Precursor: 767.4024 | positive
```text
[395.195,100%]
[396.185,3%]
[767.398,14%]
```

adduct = [2M+Na]+
neutral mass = 372.2062
formula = C22H24N6
fragments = 395.195 C22H24N6Na+
instrument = Bruker timsTOF Pro 2
collision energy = 20 eV
